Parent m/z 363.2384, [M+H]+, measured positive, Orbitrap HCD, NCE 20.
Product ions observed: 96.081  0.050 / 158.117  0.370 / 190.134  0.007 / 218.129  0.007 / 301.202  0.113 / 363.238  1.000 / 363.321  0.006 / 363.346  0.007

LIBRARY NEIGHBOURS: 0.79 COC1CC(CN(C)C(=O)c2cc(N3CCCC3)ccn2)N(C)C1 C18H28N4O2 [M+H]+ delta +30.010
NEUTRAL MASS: 362.2318
CANDIDATE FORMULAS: C19H30N4O3 (-1.8 ppm), C18H34O7 (+1.8 ppm), C17H29F3N4O (+4.9 ppm); 12 CHNOPSFCl formulas within 5 ppm
FORMULA: C19H30N4O3
SMILES: O=C(CN1CCC(OCCO)CC1)Nc1ccc(N2CCCCC2)nc1
